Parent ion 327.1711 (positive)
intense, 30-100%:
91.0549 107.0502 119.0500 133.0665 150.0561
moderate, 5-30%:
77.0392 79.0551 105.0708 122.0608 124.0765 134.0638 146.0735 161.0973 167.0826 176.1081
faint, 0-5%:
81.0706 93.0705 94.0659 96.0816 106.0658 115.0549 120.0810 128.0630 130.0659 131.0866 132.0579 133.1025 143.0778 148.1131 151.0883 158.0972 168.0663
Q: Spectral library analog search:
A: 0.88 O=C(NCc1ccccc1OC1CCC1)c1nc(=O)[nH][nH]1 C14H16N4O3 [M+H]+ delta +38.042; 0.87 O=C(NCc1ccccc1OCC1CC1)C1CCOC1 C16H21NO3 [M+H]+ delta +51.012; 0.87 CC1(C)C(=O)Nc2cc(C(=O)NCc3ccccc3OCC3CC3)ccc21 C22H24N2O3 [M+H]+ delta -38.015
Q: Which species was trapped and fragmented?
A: [M+H]+
Q: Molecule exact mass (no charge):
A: 326.1630
Q: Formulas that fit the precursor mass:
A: C16H23FN2O4 (-1.1 ppm), C19H22N2O3 (+2.4 ppm), C14H28FO5P (-6.2 ppm), C14H31ClN2S2 (+6.5 ppm), C16H23F5O (-9.5 ppm); 40 CHNOPSFCl formulas within 10 ppm
Q: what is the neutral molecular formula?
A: C19H22N2O3
Q: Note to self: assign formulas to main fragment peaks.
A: 161.0973 C11H13O+; 150.0561 C8H8NO2+; 133.0665 C9H9O+; 124.0765 C7H10NO+; 119.0500 C8H7O+; 107.0502 C7H7O+; 105.0708 C8H9+; 91.0549 C7H7+
Q: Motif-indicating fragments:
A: 91.0549 = benzyl/tropylium
Q: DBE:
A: 10
Q: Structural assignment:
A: c1(OCC2CC2)ccccc1CNC(=O)c1noc2c1CCCC2
Q: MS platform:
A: Bruker timsTOF Pro 2
Q: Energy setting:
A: 40 eV
Q: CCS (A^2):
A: 180.1
